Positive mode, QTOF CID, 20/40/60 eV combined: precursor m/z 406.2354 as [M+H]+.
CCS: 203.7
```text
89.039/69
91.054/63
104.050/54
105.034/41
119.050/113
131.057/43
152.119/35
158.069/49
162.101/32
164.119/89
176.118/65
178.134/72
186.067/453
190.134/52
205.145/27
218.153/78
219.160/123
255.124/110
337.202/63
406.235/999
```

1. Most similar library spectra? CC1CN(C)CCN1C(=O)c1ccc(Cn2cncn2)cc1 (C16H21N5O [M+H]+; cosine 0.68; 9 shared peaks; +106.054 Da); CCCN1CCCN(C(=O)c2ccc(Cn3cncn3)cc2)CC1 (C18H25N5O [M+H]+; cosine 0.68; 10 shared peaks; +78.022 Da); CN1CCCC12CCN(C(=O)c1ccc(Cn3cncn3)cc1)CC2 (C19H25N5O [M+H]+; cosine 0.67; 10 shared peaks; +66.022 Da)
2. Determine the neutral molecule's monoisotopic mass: 405.2277
3. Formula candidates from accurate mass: C22H27N7O (+1.0 ppm), C27H29F2N (+3.3 ppm), C15H32N7O4P (+6.9 ppm), C19H37ClN3O2P (-7.6 ppm); 57 CHNOPSFCl formulas within 10 ppm
4. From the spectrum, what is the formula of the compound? C22H27N7O
5. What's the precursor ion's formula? C22H28N7O+
6. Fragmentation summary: 255.124 C14H15N4O+, 219.160 C12H19N4+, 186.067 C10H8N3O+, 164.119 C9H14N3+, 119.050 C8H7O+
7. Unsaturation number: 13
8. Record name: 4-methyl-2-(propan-2-yl)-6-(4-{4-[(1H-1,2,4-triazol-1-yl)methyl]benzoyl}piperazin-1-yl)pyrimidine
9. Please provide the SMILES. c1(Cn2cncn2)ccc(C(=O)N2CCN(c3cc(C)nc(C(C)C)n3)CC2)cc1
